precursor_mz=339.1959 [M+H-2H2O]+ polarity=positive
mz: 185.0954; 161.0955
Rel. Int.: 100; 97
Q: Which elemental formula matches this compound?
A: C22H30O5
Q: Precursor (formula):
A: C22H27O3+
Q: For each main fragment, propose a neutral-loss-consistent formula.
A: 185.0954 C13H13O+; 161.0955 C11H13O+
Q: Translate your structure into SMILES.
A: CC1CC2C(C(O)CC3(C)C2CCC3(O)C(=O)CO)C2(C)C=CC(=O)C=C12
Q: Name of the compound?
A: methylprednisolone
Q: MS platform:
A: Orbitrap ID-X
Q: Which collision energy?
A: 30% (normalized)
